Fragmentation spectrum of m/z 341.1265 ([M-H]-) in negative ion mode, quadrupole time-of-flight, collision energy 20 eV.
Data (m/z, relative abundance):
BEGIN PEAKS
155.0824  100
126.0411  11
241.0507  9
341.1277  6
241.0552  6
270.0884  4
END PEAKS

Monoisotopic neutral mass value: 342.1346. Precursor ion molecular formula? C16H22ClN2O4-. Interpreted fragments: 270.0884 C13H17ClNO3-; 155.0824 C7H11N2O2-. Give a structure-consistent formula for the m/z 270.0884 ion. C13H17ClNO3-. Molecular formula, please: C16H23ClN2O4. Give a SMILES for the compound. CCNC(=O)CN(CC)C(=O)c1cc(Cl)c(OCC)c(OC)c1.
